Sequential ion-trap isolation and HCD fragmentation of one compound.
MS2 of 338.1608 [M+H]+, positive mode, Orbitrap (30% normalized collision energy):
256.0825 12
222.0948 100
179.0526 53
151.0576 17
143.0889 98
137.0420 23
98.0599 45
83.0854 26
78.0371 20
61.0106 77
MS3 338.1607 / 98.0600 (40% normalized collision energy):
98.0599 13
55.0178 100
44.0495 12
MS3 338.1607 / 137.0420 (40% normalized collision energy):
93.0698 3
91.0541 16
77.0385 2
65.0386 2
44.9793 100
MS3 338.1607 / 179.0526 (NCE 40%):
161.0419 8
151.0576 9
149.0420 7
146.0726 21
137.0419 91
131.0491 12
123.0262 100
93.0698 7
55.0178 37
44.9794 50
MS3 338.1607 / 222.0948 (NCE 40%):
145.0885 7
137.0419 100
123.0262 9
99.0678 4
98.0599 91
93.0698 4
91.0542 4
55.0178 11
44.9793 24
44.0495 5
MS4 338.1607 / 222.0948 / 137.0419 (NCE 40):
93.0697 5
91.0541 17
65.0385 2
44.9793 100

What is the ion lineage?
C18H28NOS2+, minus C13H20S2 gives C5H8NO+
C18H28NOS2+, minus C10H19NOS gives C8H9S+
C18H28NOS2+, minus C8H17NS gives C10H11OS+
C18H28NOS2+, minus C6H12S gives C12H16NOS+, minus C4H7NO gives C8H9S+
Provide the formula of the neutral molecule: C18H27NOS2. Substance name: N-[2-(cyclohexylsulfanyl)ethyl]-3-[(4-methylphenyl)sulfanyl]propanamide. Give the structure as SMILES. Cc1ccc(SCCC(=O)NCCSC2CCCCC2)cc1.
